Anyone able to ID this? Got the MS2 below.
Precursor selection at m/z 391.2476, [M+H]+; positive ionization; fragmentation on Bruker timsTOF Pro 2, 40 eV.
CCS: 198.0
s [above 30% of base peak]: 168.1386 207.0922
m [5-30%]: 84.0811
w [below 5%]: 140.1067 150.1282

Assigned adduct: [M+H]+. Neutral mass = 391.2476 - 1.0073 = 390.2403 Da.
We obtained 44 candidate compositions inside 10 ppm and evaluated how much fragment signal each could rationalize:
C24H30N4O -4.2 ppm, 100%
C11H29F3N10O2 -6.1 ppm, 67%
C13H31N10O2P +8.8 ppm, 100%
Candidate C24H30N4O preferred (-4.2 ppm, RDBE 12); candidates such as C13H31N10O2P achieve the same coverage only with more heteroatom kinds.
Consistent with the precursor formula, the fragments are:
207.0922 C14H11N2+, loss of C10H20N2O
168.1386 C10H18NO+, loss of C14H13N3
84.0811 C5H10N+, loss of C19H21N3O; tetrahydropyridinium (piperidine type)
Substructures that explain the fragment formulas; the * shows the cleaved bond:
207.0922 *Cc1ccc(-n2cnc3ccccc32)cc1
168.1386 *C1CCN(C2CCCC2O)CC1
84.0811 *C1CCN(*)CC1
The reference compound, C1CC(O)C(N2CCC(NCc3ccc(-n4cnc5ccccc54)cc3)CC2)C1, has the formula C24H30N4O.
